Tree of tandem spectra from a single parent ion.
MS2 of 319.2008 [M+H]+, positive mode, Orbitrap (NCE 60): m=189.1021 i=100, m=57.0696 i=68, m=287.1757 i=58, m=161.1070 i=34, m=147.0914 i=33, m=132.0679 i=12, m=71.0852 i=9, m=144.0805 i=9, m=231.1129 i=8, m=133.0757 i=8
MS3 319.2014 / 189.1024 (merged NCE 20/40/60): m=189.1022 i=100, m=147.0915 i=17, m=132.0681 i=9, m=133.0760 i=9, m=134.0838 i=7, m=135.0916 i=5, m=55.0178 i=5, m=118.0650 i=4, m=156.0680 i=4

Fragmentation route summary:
C18H27N2O3+, minus C7H14O2 gives C11H13N2O+
formula: C18H26N2O3
smiles: COCCN1C(=O)CCc2cc(NC(=O)CC(C)(C)C)ccc21
name: N-[1-(2-METHOXYETHYL)-2-OXO-1,2,3,4-TETRAHYDROQUINOLIN-6-YL]-3,3-DIMETHYLBUTANAMIDE
